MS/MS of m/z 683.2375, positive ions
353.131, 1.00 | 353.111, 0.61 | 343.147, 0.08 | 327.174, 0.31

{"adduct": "[2M+Na]+", "neutral_mass": "330.1249", "formula": "C14H22N2O5S", "instrument": "Bruker timsTOF Pro 2", "collision_energy": "60 eV", "ccs": "260.2"}
